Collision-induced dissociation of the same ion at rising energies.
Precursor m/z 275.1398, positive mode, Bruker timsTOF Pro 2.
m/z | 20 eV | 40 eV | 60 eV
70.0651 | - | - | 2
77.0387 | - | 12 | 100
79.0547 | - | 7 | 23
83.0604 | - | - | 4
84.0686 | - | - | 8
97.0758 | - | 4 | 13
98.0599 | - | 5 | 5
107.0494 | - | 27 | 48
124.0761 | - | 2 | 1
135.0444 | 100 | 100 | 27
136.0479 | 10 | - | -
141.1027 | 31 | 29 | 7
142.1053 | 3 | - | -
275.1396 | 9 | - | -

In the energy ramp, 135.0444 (C8H7O2+) starts as the base peak and 77.0387 (C6H5+) ends as it.
{"adduct": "[M+H]+", "formula": "C15H18N2O3", "smiles": "Cc1ccc(O)c(C(=O)N2CCN3C(=O)CCC3C2)c1"}
